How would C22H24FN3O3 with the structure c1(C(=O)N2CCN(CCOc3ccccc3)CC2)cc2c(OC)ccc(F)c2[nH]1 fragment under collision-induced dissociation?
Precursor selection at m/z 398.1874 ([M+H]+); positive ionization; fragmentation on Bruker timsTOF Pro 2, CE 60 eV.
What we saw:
strong (>30%): 137.041 164.051 192.046
medium (5-30%): 84.081 85.077 107.030 113.108 207.151
CCS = 206.2
